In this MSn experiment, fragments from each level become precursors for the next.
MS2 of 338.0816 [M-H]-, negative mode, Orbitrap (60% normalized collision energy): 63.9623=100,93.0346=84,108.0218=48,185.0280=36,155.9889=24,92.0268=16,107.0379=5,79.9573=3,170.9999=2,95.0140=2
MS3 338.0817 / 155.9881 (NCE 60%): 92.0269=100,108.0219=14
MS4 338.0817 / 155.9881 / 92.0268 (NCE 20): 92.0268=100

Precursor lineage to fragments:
C14H16N3O5S-, minus C10H14O3 gives C4H2N3O2S-
formula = C14H17N3O5S
smiles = OC(=O)C(NS(=O)(=O)c1ccc(OCC)cc1)c1cnn(C)c1
